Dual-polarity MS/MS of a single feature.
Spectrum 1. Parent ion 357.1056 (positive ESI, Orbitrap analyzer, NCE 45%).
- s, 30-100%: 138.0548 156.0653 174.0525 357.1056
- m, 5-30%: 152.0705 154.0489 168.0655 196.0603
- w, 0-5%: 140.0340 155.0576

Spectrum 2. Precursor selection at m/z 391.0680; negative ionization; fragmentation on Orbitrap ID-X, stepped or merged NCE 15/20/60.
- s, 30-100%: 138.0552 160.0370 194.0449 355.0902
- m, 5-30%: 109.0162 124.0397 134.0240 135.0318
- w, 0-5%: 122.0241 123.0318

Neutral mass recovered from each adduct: 356.0983 from 357.1056 as [M+H]+, 356.0986 from 391.0680 as [M+Cl]-.
formula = C16H15F3N2O4
fragments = from the [M+Cl]- precursor, 355.0902 C16H14F3N2O4-, 194.0449 C9H8NO4-, 122.0241 C6H4NO2-
smiles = COc1cn(CC(=O)Nc2cccc(C(F)(F)F)c2)c(CO)cc1=O
